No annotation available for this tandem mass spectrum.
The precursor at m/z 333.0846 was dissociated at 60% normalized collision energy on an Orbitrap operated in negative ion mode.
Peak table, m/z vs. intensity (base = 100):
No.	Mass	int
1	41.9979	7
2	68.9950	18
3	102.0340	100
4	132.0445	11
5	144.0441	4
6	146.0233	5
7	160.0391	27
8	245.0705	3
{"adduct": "[M-H]-", "neutral_mass": "334.0929", "precursor_ion": "C17H12F3N2O2-", "fragments": "132.0445 C8H6NO-; 102.0340 C7H4N-; 68.9950 CF3-", "diagnostic_ions": "41.9979 = cyanate", "formula": "C17H13F3N2O2", "rdbe": "11", "groups": "amide; alcohol; nitrile; benzene ring; trifluoromethyl", "smiles": "N#Cc1cccc(C(=O)NCC(O)(c2ccccc2)C(F)(F)F)c1"}
